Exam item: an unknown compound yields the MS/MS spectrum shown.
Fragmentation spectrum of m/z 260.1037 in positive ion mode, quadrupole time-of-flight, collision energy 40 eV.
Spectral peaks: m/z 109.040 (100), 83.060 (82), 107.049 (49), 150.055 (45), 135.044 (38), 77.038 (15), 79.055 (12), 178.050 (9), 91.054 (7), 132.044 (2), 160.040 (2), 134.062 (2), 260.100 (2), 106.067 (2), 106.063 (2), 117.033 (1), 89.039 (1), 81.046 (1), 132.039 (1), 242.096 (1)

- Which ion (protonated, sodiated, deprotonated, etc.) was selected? [M+H]+
- MolecularFormula: C13H13N3O3
- Contained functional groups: carboxylic acid, amide, benzene ring, pyrazole
- Resolved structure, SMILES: Cc1cc(C(=O)O)ccc1NC(=O)c1ccnn1C
